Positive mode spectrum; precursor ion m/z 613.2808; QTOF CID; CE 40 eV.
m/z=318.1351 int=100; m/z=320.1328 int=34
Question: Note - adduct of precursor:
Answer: [2M+Na]+
Question: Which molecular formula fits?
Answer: C15H22ClN3O
